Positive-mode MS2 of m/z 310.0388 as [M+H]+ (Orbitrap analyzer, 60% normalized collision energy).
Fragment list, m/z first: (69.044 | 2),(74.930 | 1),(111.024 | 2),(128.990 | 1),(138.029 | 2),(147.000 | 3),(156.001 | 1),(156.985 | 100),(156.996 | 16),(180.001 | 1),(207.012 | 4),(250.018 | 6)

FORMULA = C13H9ClFN3O3
PRECURSOR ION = C13H10ClFN3O3+
FRAGMENTS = 250.018 C11H6ClFN3O+, 156.985 C7H3ClFO+
RDBE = 10
SMILES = COC(=O)c1nccnc1NC(=O)c1cc(Cl)ccc1F
